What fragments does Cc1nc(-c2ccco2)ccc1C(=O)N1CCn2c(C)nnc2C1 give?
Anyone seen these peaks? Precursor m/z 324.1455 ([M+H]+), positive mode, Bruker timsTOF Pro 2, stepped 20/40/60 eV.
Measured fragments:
m/z=77.040, I=6
m/z=103.055, I=30
m/z=104.050, I=2
m/z=130.066, I=25
m/z=131.050, I=7
m/z=137.083, I=2
m/z=140.050, I=9
m/z=158.061, I=25
m/z=186.056, I=58
m/z=188.071, I=3
m/z=213.066, I=6
m/z=241.098, I=2
m/z=324.146, I=100
